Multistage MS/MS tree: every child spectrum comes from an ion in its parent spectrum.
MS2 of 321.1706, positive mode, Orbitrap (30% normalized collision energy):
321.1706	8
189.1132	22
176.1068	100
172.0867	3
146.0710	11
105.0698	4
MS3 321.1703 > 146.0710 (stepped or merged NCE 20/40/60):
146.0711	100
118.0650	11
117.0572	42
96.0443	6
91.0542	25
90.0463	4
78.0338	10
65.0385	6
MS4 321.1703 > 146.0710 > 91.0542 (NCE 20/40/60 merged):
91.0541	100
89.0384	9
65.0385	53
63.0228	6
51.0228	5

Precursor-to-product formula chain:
C19H21N4O+ -(C11H13NO)-> C8H8N3+ -(CHN3)-> C7H7+
Question: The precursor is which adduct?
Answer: [M+H]+
Question: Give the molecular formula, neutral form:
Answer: C19H20N4O
Question: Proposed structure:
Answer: c1cc(C)cc(CC(=O)NCCn2ccc(-c3ccccn3)n2)c1
